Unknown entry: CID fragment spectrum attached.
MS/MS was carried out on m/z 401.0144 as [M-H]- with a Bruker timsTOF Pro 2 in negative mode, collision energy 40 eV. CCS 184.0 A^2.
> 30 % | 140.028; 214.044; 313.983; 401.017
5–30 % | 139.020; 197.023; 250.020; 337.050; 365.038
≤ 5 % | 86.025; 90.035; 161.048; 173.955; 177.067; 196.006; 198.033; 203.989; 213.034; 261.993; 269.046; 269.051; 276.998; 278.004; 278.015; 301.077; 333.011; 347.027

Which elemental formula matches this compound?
C16H16Cl2N2O4S
SMILES:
Cc1ccc(NS(=O)(=O)c2cc(C(=O)NCCO)ccc2Cl)cc1Cl
